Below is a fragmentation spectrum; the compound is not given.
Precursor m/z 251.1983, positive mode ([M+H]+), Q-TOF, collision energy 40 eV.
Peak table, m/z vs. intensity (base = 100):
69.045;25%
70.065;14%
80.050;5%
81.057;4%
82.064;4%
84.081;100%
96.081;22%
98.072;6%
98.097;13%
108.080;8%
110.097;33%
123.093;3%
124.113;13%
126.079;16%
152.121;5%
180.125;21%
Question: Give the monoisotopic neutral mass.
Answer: 250.1906
Question: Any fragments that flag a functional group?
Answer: 84.081 = tetrahydropyridinium (piperidine type); 70.065 = pyrrolinium (proline/pyrrolidine immonium)
Question: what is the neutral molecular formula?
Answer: C12H22N6
Question: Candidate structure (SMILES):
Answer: Cn1nnc(CN2CCC(N3CCCC3)CC2)n1
